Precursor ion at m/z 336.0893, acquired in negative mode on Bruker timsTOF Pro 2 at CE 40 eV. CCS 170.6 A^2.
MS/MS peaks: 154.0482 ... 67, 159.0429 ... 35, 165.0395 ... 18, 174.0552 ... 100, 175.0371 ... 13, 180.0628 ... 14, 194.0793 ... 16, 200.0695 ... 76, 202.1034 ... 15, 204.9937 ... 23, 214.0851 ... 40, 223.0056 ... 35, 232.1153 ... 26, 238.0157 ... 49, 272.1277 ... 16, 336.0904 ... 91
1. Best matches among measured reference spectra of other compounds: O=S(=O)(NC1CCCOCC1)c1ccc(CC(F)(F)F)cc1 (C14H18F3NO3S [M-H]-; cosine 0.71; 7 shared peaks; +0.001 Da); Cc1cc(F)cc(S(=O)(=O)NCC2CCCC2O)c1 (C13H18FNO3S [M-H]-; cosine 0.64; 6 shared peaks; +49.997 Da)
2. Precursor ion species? [M-H]-
3. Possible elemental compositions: C14H16ClF4N3 (-0.9 ppm), C14H18F3NO3S (+1.9 ppm), C12H20F5NS2 (+2.5 ppm), C10H17F5N3O2P (-3.8 ppm), C12H12FN7O4 (+9.2 ppm); 78 CHNOPSFCl formulas within 10 ppm
4. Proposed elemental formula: C14H18F3NO3S
5. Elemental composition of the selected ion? C14H17F3NO3S-
6. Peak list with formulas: 238.0157 C8H7F3NO2S-; 223.0056 C8H6F3O2S-; 204.9937 C8H4F3OS-; 159.0429 C8H6F3-
7. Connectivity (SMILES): Cc1cc(C(F)(F)F)ccc1S(=O)(=O)NC1CCCOCC1
